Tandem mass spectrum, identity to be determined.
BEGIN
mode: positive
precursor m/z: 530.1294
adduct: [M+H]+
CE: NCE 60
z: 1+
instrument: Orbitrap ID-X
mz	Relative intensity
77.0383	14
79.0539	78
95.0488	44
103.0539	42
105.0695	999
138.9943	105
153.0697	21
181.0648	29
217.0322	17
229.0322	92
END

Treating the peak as [M+H]+ leaves a neutral of 530.1294 - 1.0073 = 529.1221 Da.
Mass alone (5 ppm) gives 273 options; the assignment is C29H24ClN3O3S, error -1.1 ppm, RDBE 19.
Fragments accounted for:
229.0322 C13H9O2S+, loss of C16H16ClN3O
138.9943 C7H4ClO+, loss of C22H21N3O2S
105.0695 C8H9+, loss of C21H16ClN3O3S
103.0539 C8H7+, loss of C21H18ClN3O3S
79.0539 C6H7+, loss of C23H18ClN3O3S
Cleavage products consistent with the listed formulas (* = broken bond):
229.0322 *Cc1ccc(-c2ccccc2S(*)(=O)=O)cc1
138.9943 *C(=O)c1ccccc1Cl
105.0695 *Cc1ccc(C)cc1
103.0539 *Cc1ccc(C)cc1
We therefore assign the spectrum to Cc1ccc(CN(Cc2ccc(-c3ccccc3S(=O)(=O)NC#N)cc2)C(=O)c2ccccc2Cl)cc1, a compound of formula C29H24ClN3O3S.
